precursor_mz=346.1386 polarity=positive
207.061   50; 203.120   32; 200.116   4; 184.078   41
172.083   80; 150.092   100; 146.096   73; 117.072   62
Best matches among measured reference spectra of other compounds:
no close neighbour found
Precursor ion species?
[M+H]+
Neutral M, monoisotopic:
345.1300
Candidate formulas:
C12H20ClN7O3 (-0.8 ppm), C16H22F2NO3P (+2.3 ppm), C15H18F3N3O3 (+3.8 ppm), C16H25FNO2PS (-4.2 ppm); 65 CHNOPSFCl formulas within 10 ppm
What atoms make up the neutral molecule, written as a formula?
C15H18F3N3O3
Precursor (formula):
C15H19F3N3O3+
How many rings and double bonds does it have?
7
Predicted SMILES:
N(Cc1cccc(C(F)(F)F)n1)C(=O)CN1CCCCC(O)C1=O
Which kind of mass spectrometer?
Bruker timsTOF Pro 2
Collision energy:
stepped 20/40/60 eV
CCS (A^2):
184.0
